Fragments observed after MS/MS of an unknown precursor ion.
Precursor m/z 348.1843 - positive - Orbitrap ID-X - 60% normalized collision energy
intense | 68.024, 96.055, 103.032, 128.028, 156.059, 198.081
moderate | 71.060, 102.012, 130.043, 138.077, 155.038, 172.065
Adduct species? [M+H]+. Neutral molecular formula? C17H25N5OS. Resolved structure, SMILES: CCNc1nc(NC(C)C)nc(SCCOc2ccc(C)cc2)n1.
